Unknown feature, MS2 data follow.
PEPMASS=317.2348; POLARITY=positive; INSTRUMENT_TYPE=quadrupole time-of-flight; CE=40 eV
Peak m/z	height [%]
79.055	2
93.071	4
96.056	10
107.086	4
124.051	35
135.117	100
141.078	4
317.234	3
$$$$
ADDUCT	[M+H]+
FORMULA	C18H28N4O
SMILES	CCC(NC(=O)CCc1nnc[nH]1)C12CC3CC(CC(C3)C1)C2
